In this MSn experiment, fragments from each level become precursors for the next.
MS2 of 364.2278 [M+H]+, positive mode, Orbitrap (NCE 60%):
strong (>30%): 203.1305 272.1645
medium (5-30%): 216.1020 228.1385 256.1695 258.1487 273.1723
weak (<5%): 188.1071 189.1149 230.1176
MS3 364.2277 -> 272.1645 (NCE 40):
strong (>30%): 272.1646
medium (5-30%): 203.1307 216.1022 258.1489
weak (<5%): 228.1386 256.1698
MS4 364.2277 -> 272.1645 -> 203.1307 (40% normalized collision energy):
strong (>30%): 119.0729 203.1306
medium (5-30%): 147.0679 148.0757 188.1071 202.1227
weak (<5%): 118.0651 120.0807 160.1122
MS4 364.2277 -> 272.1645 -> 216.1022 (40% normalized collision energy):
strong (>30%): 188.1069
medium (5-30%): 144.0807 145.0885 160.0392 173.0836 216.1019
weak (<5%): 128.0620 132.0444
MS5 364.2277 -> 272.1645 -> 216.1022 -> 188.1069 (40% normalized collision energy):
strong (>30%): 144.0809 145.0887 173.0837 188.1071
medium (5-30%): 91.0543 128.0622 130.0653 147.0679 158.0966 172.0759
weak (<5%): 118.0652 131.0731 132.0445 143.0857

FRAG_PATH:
C24H30NO2+ -(C7H8)-> C17H22NO2+ -(C4H5O)-> C13H17NO+
C24H30NO2+ -(C7H8)-> C17H22NO2+ -(C4H8)-> C13H14NO2+ -(CO)-> C12H14NO+
Formula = C24H29NO2
Class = Organoheterocyclic compounds > Quinolines and derivatives > Benzoquinolines
Smiles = CC1(C)CC(=O)C2=C(C1)NC1=C(C(=O)CC(C)(C)C1)C2Cc1ccccc1
